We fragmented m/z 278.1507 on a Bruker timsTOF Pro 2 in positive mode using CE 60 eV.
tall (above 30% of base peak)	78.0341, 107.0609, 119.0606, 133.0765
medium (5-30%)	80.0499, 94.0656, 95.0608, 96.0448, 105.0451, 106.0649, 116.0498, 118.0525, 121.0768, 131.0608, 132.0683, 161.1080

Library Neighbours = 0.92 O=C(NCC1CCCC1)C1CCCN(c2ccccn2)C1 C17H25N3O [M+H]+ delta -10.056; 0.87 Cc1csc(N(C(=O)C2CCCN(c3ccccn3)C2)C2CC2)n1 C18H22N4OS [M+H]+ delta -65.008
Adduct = [M+H]+
Formula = C14H19N3O3
Fragments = 161.1080 C10H13N2+, 133.0765 C8H9N2+, 119.0606 C7H7N2+, 107.0609 C6H7N2+, 78.0341 C5H4N+
Smiles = O=C(O)CCNC(=O)C1CCCN(c2ccccn2)C1
